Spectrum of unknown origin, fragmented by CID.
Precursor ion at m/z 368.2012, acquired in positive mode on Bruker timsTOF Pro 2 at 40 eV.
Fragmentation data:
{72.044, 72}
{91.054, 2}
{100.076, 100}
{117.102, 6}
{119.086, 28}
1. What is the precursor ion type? [M+H]+
2. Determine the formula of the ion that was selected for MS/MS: C18H30N3O3S+
3. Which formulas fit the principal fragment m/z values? 119.086 C9H11+, 117.102 C5H13N2O+, 100.076 C5H10NO+, 72.044 C3H6NO+
4. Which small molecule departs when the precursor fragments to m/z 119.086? C9H19N3O3S
5. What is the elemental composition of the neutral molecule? C18H29N3O3S
6. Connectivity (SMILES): CCN(CC)C(=O)N1CCN(S(=O)(=O)c2c(C)cc(C)cc2C)CC1
7. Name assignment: N,N-diethyl-4-(2,4,6-trimethylbenzenesulfonyl)piperazine-1-carboxamide
